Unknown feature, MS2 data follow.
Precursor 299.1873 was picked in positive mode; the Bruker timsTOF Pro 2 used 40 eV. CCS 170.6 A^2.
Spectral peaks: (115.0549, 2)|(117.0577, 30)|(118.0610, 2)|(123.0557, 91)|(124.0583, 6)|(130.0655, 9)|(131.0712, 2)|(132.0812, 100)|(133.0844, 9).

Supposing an [M+H]+ ion, M works out to 299.1873 - 1.0073 = 298.1800 Da.
Candidates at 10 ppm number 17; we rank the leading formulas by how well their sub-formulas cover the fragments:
C17H22N4O +2.2 ppm, 93%
C14H23FN4O2 -1.6 ppm, 88%
C15H27N2O2P -3.3 ppm, 88%
C17H22N4O (+2.2 ppm, RDBE 9) gives the best fit to the product ions.
Working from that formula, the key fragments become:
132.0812 C9H10N+, loss of C8H13N3O
130.0655 C9H8N+, loss of C8H15N3O
123.0557 C6H7N2O+, loss of C11H16N2
117.0577 C8H7N+, loss of C9H16N3O
Structural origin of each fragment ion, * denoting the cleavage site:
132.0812 *C1CCCc2cccnc21
130.0655 *C1CCCc2cccnc21
123.0557 *C(=O)c1nn(C)cc1C
117.0577 *CCCc1cccnc1*
Spectrum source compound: CCN(C(=O)c1nn(C)cc1C)C1CCCc2cccnc21, C17H22N4O.
